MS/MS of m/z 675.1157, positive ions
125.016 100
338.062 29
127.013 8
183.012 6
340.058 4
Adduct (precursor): [2M+H]+
So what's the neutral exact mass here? 337.0539
Anyone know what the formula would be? C16H16ClNO3S
For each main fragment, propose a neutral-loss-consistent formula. 338.062 C16H17ClNO3S+, 183.012 C8H7O3S+, 125.016 C7H6Cl+
Notable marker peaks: 125.016 = chlorobenzyl
Canonical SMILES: CN(Cc1cccc(Cl)c1)C(=O)c1cccc(S(C)(=O)=O)c1
Instrument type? Bruker timsTOF Pro 2
Which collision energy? 60 eV
CCS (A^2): 243.7
